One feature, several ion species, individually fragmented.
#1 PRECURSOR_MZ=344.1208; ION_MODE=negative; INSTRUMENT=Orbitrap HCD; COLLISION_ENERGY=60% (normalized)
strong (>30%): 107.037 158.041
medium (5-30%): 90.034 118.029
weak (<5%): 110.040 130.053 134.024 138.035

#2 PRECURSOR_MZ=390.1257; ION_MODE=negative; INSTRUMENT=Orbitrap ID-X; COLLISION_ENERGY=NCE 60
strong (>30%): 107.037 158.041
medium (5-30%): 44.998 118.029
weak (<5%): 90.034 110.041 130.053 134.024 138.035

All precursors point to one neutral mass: 345.1281 from 344.1208 as [M-H]-, 345.1275 from 390.1257 as [M+HCOO]-.
Formula: C18H17F2N3O2
Fragments: from the [M-H]- precursor, 134.024 C7H4NO2-; 118.029 C7H4NO-; 107.037 C6H5NO-; 90.034 C6H4N-
Smiles: CCn1cc(NC(=O)Nc2ccc(OC(F)F)cc2)c2ccccc21
